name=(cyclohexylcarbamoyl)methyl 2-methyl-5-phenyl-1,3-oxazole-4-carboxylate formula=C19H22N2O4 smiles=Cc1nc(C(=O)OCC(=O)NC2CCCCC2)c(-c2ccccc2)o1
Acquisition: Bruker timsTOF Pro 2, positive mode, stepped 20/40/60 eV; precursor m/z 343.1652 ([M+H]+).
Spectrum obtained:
abundant (>30%): m/z 186.056 [C11H8NO2+]
less abundant (5-30%): m/z 77.039 [C6H5+], 103.055, 105.034, 130.066 [C9H8N+], 158.061 [C10H8NO+], 343.166 [C19H23N2O4+]
Ion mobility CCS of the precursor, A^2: 188.7
